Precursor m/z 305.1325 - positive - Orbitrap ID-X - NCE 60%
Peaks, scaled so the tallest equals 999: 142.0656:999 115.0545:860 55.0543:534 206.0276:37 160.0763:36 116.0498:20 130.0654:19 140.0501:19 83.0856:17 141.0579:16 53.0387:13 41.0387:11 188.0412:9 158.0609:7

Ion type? [M+H]+
What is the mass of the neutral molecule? 304.1245
How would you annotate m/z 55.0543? C4H7+
Precursor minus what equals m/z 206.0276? C6H13N
Give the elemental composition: C16H20N2O2S
Best-matching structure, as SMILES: Cc1ccc2cccc(S(=O)(=O)NC(C)C3CCC3)c2n1
Assigned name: N-(1-cyclobutylethyl)-2-methylquinoline-8-sulfonamide
